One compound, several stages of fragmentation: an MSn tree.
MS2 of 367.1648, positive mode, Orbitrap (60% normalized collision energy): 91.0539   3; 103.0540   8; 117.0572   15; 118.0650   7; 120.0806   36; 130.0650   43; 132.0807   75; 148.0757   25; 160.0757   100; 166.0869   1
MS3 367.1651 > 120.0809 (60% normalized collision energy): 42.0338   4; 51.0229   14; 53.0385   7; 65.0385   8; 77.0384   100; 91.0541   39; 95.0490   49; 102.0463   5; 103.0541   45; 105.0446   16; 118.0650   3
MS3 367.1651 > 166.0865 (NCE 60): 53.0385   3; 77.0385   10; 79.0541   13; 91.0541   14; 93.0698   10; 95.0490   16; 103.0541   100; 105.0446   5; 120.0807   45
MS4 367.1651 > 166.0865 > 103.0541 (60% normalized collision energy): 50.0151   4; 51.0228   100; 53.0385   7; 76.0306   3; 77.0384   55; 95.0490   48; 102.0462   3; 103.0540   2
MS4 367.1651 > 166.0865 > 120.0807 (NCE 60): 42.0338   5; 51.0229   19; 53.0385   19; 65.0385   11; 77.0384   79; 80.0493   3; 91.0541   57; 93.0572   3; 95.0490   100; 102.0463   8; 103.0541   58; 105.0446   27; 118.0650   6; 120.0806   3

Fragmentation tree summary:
C21H23N2O4+ -(C13H13NO4)-> C8H10N+
C21H23N2O4+ -(C12H11NO2)-> C9H12NO2+ -(CH5NO2)-> C8H7+
C21H23N2O4+ -(C12H11NO2)-> C9H12NO2+ -(CH2O2)-> C8H10N+
Question: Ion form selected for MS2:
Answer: [M+H]+
Question: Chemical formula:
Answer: C21H22N2O4
Question: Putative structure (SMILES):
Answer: COc1cccc2ccn(CCC(=O)NC(Cc3ccccc3)C(=O)O)c12
Question: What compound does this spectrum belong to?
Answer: EiM08-13459
